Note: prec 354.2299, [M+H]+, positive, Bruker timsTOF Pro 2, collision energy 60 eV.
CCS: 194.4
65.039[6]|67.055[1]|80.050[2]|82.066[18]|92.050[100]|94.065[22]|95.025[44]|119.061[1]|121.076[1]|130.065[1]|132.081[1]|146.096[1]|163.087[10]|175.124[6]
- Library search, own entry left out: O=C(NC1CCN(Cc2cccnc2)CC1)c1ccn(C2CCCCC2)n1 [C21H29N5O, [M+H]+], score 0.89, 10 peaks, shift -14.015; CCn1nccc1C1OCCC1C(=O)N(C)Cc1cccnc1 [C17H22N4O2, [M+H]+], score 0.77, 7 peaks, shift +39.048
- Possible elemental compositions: C18H32N3O2P (-1.7 ppm), C20H27N5O (+3.0 ppm), C18H37Cl2NO (-7.4 ppm); 22 CHNOPSFCl formulas within 10 ppm
- So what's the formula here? C20H27N5O
- Give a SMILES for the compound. O=C(NC1CCN(Cc2cccnc2)CC1)c1ccn(C2CCCC2)n1
- Name: 1-cyclopentyl-N-{1-[(pyridin-3-yl)methyl]piperidin-4-yl}-1H-pyrazole-3-carboxamide
